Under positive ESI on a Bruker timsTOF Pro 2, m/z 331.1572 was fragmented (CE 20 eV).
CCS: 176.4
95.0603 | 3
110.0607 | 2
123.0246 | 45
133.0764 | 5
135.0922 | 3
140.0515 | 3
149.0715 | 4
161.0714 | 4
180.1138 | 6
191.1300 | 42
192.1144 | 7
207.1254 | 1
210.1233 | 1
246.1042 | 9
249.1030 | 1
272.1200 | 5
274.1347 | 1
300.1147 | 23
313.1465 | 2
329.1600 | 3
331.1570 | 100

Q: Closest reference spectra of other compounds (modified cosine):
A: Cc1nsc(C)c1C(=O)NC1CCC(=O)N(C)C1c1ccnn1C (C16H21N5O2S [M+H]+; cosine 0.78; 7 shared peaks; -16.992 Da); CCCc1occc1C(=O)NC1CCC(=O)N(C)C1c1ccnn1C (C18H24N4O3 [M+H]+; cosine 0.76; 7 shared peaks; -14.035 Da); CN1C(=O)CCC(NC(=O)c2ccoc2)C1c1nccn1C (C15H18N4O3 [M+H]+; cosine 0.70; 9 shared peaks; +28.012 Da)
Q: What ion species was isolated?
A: [M+H]+
Q: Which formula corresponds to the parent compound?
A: C17H19FN4O2
Q: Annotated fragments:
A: 300.1147 C16H15FN3O2+; 272.1200 C15H15FN3O+; 246.1042 C13H13FN3O+; 161.0714 C9H9N2O+; 149.0715 C8H9N2O+; 133.0764 C8H9N2+; 123.0246 C7H4FO+
Q: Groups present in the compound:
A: amide, benzene ring, pyrrolidine, pyrazole, aryl fluoride
Q: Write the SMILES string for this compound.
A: CNC(=O)C1CN(C(=O)c2ccccc2F)CC1c1cnn(C)c1
